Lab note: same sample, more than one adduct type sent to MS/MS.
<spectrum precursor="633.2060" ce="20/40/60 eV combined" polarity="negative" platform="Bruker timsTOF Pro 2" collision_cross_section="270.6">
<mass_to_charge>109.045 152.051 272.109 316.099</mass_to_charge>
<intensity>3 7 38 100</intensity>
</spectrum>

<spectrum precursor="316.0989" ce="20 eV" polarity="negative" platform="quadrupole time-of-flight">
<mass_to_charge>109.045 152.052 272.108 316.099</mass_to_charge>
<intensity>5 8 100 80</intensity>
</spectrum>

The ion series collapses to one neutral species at 317.1066 from 633.2060 as [2M-H]-; 317.1062 from 316.0989 as [M-H]-.
Formula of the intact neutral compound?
C17H16FNO4
Fragment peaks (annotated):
from the [M-H]- precursor, 272.108 C16H15FNO2-; 152.052 C8H7FNO-; 109.045 C7H6F-
Canonical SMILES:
c1cc(F)cc(C(=O)Nc2cc(COC)cc(C(=O)O)c2)c1C
